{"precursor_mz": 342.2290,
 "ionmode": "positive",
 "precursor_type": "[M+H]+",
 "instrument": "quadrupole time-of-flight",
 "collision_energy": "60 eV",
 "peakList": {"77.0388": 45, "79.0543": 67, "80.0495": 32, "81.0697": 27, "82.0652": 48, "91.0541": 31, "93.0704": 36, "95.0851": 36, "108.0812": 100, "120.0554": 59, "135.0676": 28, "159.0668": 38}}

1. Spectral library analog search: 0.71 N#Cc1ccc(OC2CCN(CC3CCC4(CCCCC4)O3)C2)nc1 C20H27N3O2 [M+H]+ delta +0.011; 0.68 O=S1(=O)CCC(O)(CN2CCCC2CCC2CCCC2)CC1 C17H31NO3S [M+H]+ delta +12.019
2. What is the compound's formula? C19H27N5O
3. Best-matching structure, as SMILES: C1CCC2(C1)CCC(CN1CCC(Nc3ccc4nccn4n3)C1)O2
